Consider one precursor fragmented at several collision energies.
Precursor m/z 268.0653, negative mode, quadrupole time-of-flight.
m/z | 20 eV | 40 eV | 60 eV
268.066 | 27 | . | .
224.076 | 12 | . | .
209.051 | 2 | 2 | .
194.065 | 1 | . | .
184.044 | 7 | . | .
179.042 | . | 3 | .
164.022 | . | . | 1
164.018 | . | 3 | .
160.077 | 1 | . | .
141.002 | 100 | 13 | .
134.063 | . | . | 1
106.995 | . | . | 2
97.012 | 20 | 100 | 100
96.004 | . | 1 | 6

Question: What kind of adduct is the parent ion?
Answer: [M-H]-
Question: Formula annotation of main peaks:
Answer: 224.076 C11H14NO2S-; 97.012 C5H5S-
Question: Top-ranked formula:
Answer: C12H15NO4S
Question: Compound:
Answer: 2-[4-(4-methylthiophene-3-carbonyl)morpholin-2-yl]acetic acid
Question: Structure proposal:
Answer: Cc1cscc1C(=O)N1CCOC(CC(=O)O)C1
